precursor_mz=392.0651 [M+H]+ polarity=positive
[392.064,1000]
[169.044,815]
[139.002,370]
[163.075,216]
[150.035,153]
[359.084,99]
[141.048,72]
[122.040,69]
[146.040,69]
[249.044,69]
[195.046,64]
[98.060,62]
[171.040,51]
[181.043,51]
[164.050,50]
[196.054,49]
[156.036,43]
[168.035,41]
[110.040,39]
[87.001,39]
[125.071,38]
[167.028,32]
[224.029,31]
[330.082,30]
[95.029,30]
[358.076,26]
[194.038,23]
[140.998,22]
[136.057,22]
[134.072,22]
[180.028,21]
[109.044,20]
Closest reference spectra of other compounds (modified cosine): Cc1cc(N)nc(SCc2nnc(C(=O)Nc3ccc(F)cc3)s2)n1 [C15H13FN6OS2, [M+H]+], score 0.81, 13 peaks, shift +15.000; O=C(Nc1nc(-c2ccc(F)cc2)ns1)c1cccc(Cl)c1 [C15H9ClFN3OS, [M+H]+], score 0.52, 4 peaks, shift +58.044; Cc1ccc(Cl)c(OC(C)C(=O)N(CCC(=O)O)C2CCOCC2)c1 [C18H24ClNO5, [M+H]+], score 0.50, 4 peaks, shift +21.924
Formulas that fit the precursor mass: C16H14FN5O2S2 (+1.4 ppm), C23H15ClFNS (-5.0 ppm), C13H9F4N5O5 (+9.8 ppm); 190 CHNOPSFCl formulas within 10 ppm
What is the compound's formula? C16H14FN5O2S2
Functional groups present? amide, thioether, benzene ring, pyrimidine, aryl fluoride
SMILES: Cc1nc(SCc2nnc(C(=O)Nc3ccc(F)cc3)s2)nc(O)c1C
MS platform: Bruker timsTOF Pro 2
CE: 20/40/60 eV combined
Collision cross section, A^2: 194.7
